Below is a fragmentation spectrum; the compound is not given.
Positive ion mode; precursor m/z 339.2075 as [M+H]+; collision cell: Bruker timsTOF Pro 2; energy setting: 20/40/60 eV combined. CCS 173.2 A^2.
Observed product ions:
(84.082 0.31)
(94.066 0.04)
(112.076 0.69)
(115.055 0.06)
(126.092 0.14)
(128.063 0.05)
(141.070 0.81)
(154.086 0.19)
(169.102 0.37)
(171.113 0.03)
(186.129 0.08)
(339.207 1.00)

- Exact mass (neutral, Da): 338.1994
- What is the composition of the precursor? C21H27N2O2+
- Assign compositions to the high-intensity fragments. 186.129 C13H16N+; 169.102 C13H13+; 154.086 C8H12NO2+; 141.070 C11H9+; 128.063 C10H8+; 126.092 C7H12NO+; 112.076 C6H10NO+; 84.082 C5H10N+
- Peak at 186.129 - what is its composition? C13H16N+
- Lost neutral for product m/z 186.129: C8H11NO2
- What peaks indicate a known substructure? 84.082 = tetrahydropyridinium (piperidine type)
- What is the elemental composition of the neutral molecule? C21H26N2O2
- Anyone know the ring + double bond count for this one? 10
- Which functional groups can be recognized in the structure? amide; benzene ring; piperidine
- In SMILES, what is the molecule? CC(=O)N1CCC(C(=O)NC(C)Cc2ccc3ccccc3c2)CC1
